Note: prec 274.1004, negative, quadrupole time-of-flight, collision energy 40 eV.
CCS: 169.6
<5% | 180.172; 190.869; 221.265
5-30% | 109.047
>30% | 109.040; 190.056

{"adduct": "[M-H]-", "neutral_mass": "275.1070", "formula": "C14H14FN3O2", "fragments": "109.047 C7H6F-; 109.040 C5H5N2O-", "smiles": "Cc1cc(F)cc(C(=O)NCc2nnc(C3CC3)o2)c1"}
